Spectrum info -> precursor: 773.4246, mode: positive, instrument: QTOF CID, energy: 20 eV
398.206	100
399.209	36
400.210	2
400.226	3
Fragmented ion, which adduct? [2M+Na]+
Formula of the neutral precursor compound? C20H29N3O4
What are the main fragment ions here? 398.206 C20H29N3NaO4+
